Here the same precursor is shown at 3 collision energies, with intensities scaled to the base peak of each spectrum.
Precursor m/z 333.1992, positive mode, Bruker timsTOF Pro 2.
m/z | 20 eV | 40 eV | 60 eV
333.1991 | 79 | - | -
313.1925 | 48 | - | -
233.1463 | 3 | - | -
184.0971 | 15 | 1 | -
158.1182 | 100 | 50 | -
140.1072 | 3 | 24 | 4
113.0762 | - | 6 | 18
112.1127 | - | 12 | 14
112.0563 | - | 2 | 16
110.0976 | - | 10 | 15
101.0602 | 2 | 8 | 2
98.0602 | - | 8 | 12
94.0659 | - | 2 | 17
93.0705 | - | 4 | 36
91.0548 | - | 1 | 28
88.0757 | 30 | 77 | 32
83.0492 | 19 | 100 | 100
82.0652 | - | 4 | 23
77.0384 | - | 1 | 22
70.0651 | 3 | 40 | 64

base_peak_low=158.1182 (C8H16NO2+); base_peak_high=83.0492 (C5H7O+)
Question: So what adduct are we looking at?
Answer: [M+H]+
Question: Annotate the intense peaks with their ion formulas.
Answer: 313.1925 C16H26FN2O3+; 184.0971 C9H14NO3+; 158.1182 C8H16NO2+; 140.1072 C8H14NO+; 113.0762 C7H10F+; 112.1127 C7H14N+; 110.0976 C7H12N+; 98.0602 C5H8NO+
Question: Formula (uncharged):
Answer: C16H26F2N2O3
Question: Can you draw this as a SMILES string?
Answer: C1CC2(CO1)CN(C(=O)NCC1CCC(F)(F)CC1)CC(C)O2
